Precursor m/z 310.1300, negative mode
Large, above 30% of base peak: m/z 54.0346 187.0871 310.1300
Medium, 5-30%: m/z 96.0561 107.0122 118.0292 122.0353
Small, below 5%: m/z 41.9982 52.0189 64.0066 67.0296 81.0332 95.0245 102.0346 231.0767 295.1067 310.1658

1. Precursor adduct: [M-H]-
2. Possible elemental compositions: C11H18ClN9 (-0.3 ppm), C13H23F2NO3S (+1.9 ppm), C16H17N5O2 (-3.0 ppm); 14 CHNOPSFCl formulas within 5 ppm
3. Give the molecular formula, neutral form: C16H17N5O2
4. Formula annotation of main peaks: 187.0871 C11H11N2O-, 122.0353 C5H4N3O-, 107.0122 C4HN3O-, 96.0561 C4H6N3-, 52.0189 C3H2N-
5. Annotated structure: COc1ccc(-c2cc(C(=O)Nc3cnn(C)c3)n(C)n2)cc1
6. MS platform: Orbitrap ID-X, MSn scans merged into one pseudo-MS2
7. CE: NCE 20/30/40/60 merged
